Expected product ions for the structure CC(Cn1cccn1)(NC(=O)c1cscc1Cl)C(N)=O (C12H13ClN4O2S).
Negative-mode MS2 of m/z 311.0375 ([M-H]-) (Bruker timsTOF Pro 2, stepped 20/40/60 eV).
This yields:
116.9570 27; 125.0357 34; 150.0667 8; 193.0738 100; 199.9936 6; 311.0383 39
Collision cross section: 185.1
